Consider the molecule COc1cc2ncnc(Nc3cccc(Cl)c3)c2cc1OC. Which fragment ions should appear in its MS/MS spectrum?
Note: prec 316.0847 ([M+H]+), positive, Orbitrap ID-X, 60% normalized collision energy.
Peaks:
ms2:
  242.0485: 8  # C13H9ClN3+
  254.0487: 5  # C14H9ClN3+
  255.0566: 6
  264.0775: 3  # C15H10N3O2+
  270.0439: 7  # C14H9ClN3O+
  271.0517: 6
  272.0594: 31  # C14H11ClN3O+
  300.0544: 100  # C15H11ClN3O2+
